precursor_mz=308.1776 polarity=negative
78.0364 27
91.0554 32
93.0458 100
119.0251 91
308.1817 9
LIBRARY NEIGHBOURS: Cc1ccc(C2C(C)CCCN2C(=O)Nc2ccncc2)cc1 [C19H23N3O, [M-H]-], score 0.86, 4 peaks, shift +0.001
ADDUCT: [M-H]-
NEUTRAL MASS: 309.1841
FORMULA: C19H23N3O
SMILES: Cc1cccc(C2CCCCCN2C(=O)Nc2ccncc2)c1
INSTRUMENT: Bruker timsTOF Pro 2
COLLISION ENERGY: 40 eV
CCS: 183.2
